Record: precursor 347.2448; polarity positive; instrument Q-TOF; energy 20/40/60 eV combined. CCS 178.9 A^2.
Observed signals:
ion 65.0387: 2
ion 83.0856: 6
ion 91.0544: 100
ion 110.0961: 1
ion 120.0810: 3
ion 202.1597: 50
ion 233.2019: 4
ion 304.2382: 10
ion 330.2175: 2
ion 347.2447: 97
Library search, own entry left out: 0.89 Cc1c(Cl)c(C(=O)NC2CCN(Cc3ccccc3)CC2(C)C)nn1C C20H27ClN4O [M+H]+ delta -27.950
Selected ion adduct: [M+H]+
Give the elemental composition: C19H30N4O2
Tentative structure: O=C(C(C)NC(N)=O)N(C)C1C(C)CN(Cc2ccccc2)CC1C
Title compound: N-(1-benzyl-3,5-dimethylpiperidin-4-yl)-2-(carbamoylamino)-N-methylpropanamide
